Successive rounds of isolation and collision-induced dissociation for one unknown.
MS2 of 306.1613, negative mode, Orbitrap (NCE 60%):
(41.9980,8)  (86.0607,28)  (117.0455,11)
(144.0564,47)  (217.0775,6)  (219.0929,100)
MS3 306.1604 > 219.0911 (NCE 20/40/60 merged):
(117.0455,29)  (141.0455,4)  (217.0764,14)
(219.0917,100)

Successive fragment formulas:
C19H20N3O- -(C4H9NO)-> C15H11N2-
{"adduct": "[M-H]-", "formula": "C19H21N3O", "smiles": "CC(C)C(=O)NC(Cc1ccccc1)c1nc2ccccc2[nH]1", "name": "N-[1-(1H-benzimidazol-2-yl)-2-phenylethyl]-2-methylpropanamide"}
